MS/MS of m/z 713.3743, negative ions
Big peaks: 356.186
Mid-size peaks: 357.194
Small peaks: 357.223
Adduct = [2M-H]-
Formula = C17H23N7O2
Precursor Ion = C34H45N14O4-
Rdbe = 10
Instrument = Bruker timsTOF Pro 2
Collision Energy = 40 eV
Ccs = 256.7
